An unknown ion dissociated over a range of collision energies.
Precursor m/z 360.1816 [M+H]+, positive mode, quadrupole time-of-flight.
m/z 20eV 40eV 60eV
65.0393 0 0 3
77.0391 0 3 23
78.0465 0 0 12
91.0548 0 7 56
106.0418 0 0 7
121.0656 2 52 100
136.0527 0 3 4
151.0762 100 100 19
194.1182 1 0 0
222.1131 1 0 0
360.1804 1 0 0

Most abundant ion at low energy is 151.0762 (C9H11O2+); at high energy it is 121.0656 (C8H9O+).
Major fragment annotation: 151.0762 C9H11O2+; 121.0656 C8H9O+; 91.0548 C7H7+; 78.0465 C6H6+; 77.0391 C6H5+. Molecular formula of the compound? C20H25NO5. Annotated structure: c1c(C)ccc(OCC(=O)N(C)Cc2ccc(OC)cc2OC)c1OC.
